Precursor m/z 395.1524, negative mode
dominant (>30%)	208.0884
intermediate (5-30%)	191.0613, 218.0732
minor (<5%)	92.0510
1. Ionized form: [M-H]-
2. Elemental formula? C24H20N4O2
3. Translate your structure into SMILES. n1c(-c2ccccc2NC(=O)C2CC(=O)N(c3ccccc3)C2)[nH]c2ccccc12
4. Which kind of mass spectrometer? Bruker timsTOF Pro 2
5. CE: 60 eV
6. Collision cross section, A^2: 198.0
